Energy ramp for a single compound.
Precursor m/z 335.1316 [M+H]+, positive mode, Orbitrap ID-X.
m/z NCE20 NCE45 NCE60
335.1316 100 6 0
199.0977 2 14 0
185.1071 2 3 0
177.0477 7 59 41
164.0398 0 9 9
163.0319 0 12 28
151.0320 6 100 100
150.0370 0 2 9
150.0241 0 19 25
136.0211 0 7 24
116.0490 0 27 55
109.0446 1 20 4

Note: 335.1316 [C19H19N4S+] is the top peak at low CE, replaced by 151.0320 [C7H7N2S+] once the energy is high.
Elemental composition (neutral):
C19H18N4S
Structure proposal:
N#Cc1ccc(CN2CCN(c3nc4ccccc4s3)CC2)cc1
